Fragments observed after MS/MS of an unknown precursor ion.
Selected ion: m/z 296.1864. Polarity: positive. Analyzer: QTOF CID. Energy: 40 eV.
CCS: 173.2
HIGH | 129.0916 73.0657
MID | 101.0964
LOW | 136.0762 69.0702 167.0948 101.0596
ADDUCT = [M+H]+
FORMULA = C16H25NO4
SMILES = COC(=O)C(C)(C)CCN1CCOC(c2ccc(C)o2)C1
